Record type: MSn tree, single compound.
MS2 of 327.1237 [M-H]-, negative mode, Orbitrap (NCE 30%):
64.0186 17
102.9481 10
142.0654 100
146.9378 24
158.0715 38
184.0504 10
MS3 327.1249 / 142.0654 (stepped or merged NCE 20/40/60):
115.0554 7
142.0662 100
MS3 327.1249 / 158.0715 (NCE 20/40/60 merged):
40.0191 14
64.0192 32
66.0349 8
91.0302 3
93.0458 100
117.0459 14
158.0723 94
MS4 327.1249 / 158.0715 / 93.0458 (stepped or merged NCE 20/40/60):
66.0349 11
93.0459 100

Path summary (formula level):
C20H15N4O-, minus C10H7N3O gives C10H8N-
C20H15N4O-, minus C11H7NO gives C9H8N3-, minus C4H3N gives C5H5N2-
{"formula": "C20H16N4O", "smiles": "Cc1c(C(=O)Nc2ccc3ccccc3c2)cnn1-c1ccccn1", "name": "5-methyl-N-(2-naphthyl)-1-(2-pyridinyl)-1H-pyrazole-4-carboxamide"}
